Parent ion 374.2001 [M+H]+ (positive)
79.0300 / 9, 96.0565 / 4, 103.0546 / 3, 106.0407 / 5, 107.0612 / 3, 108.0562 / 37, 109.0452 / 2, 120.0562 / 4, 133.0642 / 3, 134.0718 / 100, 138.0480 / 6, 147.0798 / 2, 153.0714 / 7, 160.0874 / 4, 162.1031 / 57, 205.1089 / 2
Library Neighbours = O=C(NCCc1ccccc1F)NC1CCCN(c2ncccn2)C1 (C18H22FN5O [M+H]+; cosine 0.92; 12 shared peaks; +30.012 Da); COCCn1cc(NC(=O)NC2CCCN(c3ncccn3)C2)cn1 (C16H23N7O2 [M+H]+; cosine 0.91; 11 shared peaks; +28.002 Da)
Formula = C19H24FN5O2
Groups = methoxy, urea, benzene ring, piperidine, pyrimidine, aryl fluoride
Smiles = COc1ccc(CCNC(=O)NC2CCCN(c3ncccn3)C2)cc1F
Instrument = Bruker timsTOF Pro 2
Collision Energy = 60 eV
